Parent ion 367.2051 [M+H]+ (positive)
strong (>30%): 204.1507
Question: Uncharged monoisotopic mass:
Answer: 366.1968
Question: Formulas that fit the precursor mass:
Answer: C17H32F2N2S2 (+0.9 ppm), C20H23FN6 (+2.7 ppm), C12H27FN8O2S (+4.5 ppm), C18H35ClO3S (-4.7 ppm); 49 CHNOPSFCl formulas within 10 ppm
Question: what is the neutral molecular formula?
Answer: C20H23FN6
Question: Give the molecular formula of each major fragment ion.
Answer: 204.1507 C12H18N3+
Question: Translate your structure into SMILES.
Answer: c1ccc2c(NCc3ccc(N4CCN(CC)CC4)nc3)ncnc2c1F
Question: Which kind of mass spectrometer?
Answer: Bruker timsTOF Pro 2
Question: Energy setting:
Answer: 20 eV
Question: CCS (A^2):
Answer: 199.2
